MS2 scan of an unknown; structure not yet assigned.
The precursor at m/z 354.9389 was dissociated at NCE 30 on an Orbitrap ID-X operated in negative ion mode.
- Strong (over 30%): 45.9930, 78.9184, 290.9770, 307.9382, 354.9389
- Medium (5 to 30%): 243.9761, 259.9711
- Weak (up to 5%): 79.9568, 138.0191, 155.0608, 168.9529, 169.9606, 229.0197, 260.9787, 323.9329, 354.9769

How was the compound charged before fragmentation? [M-H]-
Determine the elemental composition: C12H9BrN2O4S
SMILES: O=[N+]([O-])c1ccccc1S(=O)(=O)Nc1ccc(Br)cc1
